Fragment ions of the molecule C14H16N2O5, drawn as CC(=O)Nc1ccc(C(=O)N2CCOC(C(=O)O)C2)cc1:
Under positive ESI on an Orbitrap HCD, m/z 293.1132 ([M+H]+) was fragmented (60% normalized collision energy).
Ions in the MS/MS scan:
strong (>30%): 120.045
medium (5-30%): 92.050 121.029
weak (<5%): 65.039 110.060 162.056
